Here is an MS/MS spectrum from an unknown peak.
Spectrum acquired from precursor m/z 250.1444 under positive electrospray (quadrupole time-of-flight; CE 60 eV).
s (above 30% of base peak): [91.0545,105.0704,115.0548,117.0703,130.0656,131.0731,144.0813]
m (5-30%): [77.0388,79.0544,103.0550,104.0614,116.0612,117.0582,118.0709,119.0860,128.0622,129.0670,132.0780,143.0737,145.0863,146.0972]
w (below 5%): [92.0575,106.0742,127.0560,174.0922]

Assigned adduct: [M+H]+. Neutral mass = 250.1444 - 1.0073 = 249.1371 Da.
Elemental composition C14H19NO3 (+2.5 ppm, RDBE 6), picked from 8 formulas within 10 ppm.
Fragment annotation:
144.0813 C10H10N+, loss of C4H10O3
131.0731 C9H9N+, loss of C5H11O3
130.0656 C9H8N+, loss of C5H12O3
115.0548 C9H7+, loss of C5H13NO3
91.0545 C7H7+, loss of C7H13NO3; benzyl/tropylium
Likely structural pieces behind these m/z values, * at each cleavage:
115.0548 *CC(*)c1ccccc1C
91.0545 *c1ccccc1C
Identified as 3-[2-(2-methylphenyl)morpholin-4-yl]propanoic acid (C14H19NO3); SMILES: Cc1ccccc1C1CN(CCC(=O)O)CCO1
